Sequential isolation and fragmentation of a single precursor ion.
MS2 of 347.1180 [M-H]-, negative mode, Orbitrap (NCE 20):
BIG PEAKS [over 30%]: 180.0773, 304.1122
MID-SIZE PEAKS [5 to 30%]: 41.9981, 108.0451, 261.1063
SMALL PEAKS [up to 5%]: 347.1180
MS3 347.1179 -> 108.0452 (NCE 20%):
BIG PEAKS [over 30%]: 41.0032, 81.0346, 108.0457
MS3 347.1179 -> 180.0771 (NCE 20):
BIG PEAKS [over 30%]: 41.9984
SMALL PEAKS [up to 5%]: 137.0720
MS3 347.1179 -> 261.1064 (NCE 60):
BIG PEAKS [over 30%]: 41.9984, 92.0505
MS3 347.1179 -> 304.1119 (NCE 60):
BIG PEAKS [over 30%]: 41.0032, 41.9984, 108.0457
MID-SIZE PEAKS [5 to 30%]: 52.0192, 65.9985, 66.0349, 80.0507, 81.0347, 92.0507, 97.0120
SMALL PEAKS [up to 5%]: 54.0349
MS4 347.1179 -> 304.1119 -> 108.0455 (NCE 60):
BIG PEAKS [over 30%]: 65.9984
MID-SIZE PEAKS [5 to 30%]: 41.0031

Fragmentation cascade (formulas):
C16H19N4O3S- -(C8H9NOS)-> C8H10N3O2-
C16H19N4O3S- -(CHNO)-> C15H18N3O2S-
FORMULA	C16H20N4O3S
SMILES	O=c1[nH]c(=O)n(C2CC2)cc1CNC(=O)NC(C)Cc1ccsc1
